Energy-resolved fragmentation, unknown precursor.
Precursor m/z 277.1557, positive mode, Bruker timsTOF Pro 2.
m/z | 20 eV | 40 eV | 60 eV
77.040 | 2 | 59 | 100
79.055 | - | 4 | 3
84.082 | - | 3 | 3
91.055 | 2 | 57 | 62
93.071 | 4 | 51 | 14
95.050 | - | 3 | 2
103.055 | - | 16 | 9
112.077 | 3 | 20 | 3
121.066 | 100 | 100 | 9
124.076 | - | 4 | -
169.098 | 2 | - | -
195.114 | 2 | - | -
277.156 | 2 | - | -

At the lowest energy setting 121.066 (C8H9O+) is the base peak; at the highest, 77.040 (C6H5+) is.
{"adduct": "[M+H]+", "fragments": "121.066 C8H9O+, 112.077 C6H10NO+, 103.055 C8H7+, 93.071 C7H9+, 91.055 C7H7+, 77.040 C6H5+", "formula": "C15H20N2O3", "smiles": "CC1(C(=O)N2CCCc3occc3C2)CCC(=O)NC1"}
